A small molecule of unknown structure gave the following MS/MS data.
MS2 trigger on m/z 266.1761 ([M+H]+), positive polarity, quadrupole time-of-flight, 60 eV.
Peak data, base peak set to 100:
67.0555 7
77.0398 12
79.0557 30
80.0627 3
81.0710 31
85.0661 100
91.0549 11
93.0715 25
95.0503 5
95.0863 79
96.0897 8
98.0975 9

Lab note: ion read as [M+H]+, so M = 266.1761 - 1.0073 = 265.1688 Da.
A 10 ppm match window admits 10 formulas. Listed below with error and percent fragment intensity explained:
C15H23NO3 +3.9 ppm, 98%
C8H20FN7O2 +9.7 ppm, 98%
C10H21F2N5O -9.8 ppm, 96%
Tied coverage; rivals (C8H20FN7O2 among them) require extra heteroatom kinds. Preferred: C15H23NO3, +3.9 ppm, RDBE 5.
Fragment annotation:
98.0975 C6H12N+, loss of C9H12O3
95.0863 C7H11+, loss of C8H13NO3
93.0715 C7H9+, loss of C8H15NO3
91.0549 C7H7+, loss of C8H17NO3
85.0661 C5H9O+, loss of C10H15NO2
81.0710 C6H9+, loss of C9H15NO3
79.0557 C6H7+, loss of C9H17NO3
77.0398 C6H5+, loss of C9H19NO3
67.0555 C5H7+, loss of C10H17NO3
The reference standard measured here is methyl 3-[2-(cyclohex-1-en-1-yl)acetamido]-3-cyclopropylpropanoate, C15H23NO3, COC(=O)CC(NC(=O)CC1=CCCCC1)C1CC1.
